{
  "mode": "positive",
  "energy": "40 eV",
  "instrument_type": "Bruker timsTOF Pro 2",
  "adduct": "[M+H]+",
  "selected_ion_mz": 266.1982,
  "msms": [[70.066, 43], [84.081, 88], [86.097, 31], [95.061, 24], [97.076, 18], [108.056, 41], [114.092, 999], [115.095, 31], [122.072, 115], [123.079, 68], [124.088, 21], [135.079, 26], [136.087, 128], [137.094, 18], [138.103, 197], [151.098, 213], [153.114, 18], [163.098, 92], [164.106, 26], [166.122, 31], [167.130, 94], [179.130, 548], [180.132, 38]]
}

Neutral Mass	265.1903
Precursor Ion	C13H24N5O+
Fragments	179.130 C9H15N4+, 151.098 C7H11N4+, 138.103 C7H12N3+, 136.087 C7H10N3+, 114.092 C6H12NO+
Neutral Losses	C4H9NO (morpholine) to 179.130
Formula	C13H23N5O
Rdbe	5
Groups	tertiary amine, aniline nitrogen, morpholine, pyrimidine
Smiles	CN(C)c1nccc(N(C)CCN2CCOCC2)n1
